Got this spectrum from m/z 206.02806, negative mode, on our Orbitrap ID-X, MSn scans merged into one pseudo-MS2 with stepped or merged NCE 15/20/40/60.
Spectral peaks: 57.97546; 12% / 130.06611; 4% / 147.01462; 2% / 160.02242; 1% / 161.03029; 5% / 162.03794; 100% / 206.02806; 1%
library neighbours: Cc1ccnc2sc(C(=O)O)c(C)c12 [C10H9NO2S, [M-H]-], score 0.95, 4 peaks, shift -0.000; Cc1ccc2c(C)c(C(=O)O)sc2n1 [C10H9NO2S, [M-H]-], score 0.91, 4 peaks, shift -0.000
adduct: [M-H]-
candidate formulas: C10H9NO2S (-0.3 ppm), C4H8F3NO5 (-0.6 ppm), C8H3F2N5 (-1.5 ppm), C5H10ClN5S (+3.8 ppm), C7H7F2NO4 (+4.9 ppm)
formula: C10H9NO2S
fragments: 162.03794 C9H8NS-; 161.03029 C9H7NS-
groups: carboxylic acid, pyridine, thiophene
name: 4,6-dimethylthieno[2,3-b]pyridine-2-carboxylic acid
smiles: n1c(C)cc(C)c2cc(C(=O)O)sc12
